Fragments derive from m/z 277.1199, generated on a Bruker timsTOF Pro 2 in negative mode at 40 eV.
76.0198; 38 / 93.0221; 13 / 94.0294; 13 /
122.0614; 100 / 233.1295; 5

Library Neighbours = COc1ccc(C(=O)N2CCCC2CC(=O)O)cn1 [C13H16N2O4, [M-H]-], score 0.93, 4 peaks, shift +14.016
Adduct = [M-H]-
Neutral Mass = 278.1267
Formula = C14H18N2O4
Smiles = CCOc1ccc(C(=O)N2CCCC(C(=O)O)C2)cn1
